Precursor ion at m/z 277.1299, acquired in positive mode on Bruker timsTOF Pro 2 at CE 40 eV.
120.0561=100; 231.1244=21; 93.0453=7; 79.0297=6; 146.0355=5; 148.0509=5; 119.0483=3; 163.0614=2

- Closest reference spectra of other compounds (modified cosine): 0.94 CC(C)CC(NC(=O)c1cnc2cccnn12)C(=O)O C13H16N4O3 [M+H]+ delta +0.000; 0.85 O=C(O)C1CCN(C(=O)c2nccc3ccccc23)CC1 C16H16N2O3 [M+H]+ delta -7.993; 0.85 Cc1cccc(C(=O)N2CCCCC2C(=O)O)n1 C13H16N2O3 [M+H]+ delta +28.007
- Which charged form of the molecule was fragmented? [M+H]+
- Composition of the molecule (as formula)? C13H16N4O3
- Fragment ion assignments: 231.1244 C12H15N4O+, 148.0509 C7H6N3O+, 146.0355 C7H4N3O+, 120.0561 C6H6N3+
- Deduced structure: CCCCC(NC(=O)c1cnc2cccnn12)C(=O)O
